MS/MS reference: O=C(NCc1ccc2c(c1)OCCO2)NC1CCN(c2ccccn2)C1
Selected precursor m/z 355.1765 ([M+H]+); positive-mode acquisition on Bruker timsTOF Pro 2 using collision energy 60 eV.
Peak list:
149.060=999  147.092=424  132.069=196  131.055=148  123.045=427  121.065=188
78.035=190  77.039=259
